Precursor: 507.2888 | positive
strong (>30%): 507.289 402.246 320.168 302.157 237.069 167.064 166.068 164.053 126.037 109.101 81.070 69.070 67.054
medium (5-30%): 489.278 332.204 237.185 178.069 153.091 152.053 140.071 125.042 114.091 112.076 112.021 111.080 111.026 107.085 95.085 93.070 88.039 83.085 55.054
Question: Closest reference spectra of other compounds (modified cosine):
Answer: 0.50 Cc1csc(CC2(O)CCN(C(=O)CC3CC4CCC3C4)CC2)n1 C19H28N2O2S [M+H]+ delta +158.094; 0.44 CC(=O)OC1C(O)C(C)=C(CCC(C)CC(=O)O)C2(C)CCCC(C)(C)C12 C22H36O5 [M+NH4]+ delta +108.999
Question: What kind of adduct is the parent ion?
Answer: [M+H]+
Question: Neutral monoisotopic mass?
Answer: 506.2814
Question: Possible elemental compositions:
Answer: C27H42N2O5S (+0.2 ppm), C25H36F2N6O3 (-0.3 ppm), C24H46ClF3O3S (+1.4 ppm), C22H42F4N2O4S (+2.7 ppm); 92 CHNOPSFCl formulas within 5 ppm
Question: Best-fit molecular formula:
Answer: C27H42N2O5S
Question: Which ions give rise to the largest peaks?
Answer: 489.278 C27H41N2O4S+, 126.037 C6H8NS+
Question: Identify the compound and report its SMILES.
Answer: CC(=Cc1csc(C)n1)C1CC2OC2(C)CCCC(C)C(O)C(C)C(=O)C(C)(C)C(O)CC(=O)N1
Question: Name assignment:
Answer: Ixabepilone
Question: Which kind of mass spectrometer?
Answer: Orbitrap ID-X
Question: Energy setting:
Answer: merged NCE 20/30/60
